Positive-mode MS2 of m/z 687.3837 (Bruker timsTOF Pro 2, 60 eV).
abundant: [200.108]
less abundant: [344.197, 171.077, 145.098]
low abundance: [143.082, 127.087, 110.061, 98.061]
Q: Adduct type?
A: [2M+H]+
Q: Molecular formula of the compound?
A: C19H25N3O3
Q: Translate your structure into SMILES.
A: C(=O)(c1cc2ccc(C(C)(C)C)cc2[nH]1)N1CCC(O)(C(N)=O)CC1
